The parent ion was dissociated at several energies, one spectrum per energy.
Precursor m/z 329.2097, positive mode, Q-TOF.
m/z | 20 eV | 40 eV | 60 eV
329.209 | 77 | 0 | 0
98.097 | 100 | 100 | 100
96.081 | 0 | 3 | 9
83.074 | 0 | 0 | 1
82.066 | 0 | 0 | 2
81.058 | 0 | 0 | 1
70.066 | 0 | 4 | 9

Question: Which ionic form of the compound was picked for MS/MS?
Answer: [M+H]+
Question: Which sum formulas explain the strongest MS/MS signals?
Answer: 98.097 C6H12N+
Question: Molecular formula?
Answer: C17H24N6O
Question: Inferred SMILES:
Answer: CN1CCCC(N2CCN(c3nccc4c(=O)[nH]cnc34)CC2)C1
